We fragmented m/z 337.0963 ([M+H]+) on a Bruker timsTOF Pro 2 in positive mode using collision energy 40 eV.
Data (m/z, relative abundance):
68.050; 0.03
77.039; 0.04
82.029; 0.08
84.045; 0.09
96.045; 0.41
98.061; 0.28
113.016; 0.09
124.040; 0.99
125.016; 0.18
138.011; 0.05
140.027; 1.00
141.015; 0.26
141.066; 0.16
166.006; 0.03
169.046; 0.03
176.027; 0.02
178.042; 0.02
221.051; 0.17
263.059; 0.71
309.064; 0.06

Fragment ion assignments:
263.059 C13H12ClN2O2+, 140.027 C7H7ClN+, 124.040 C6H6NO2+, 98.061 C5H8NO+, 96.045 C5H6NO+
Is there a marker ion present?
125.016 = chlorobenzyl
Elemental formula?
C16H17ClN2O4
Equivalents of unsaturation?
9
Enter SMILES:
CCOC(=O)C(NC(=O)c1oc(C)nc1C)c1ccc(Cl)cc1
